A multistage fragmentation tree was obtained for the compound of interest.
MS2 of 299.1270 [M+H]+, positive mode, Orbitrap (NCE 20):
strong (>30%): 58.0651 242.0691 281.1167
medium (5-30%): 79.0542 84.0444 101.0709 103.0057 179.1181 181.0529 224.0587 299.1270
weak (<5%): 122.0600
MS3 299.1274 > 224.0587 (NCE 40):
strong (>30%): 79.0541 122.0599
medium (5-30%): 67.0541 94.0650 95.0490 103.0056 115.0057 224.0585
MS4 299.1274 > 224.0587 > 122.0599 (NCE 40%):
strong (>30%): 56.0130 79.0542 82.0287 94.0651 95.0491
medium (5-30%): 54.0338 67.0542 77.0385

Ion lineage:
C13H20ClN4O2+ -(C3H9NO)-> C10H11ClN3O+ -(C3H3ClN2)-> C7H8NO+
Composition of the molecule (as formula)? C13H19ClN4O2. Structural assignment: O=C(NC1CC(Cn2cc(Cl)cn2)CC1O)N1CCC1.
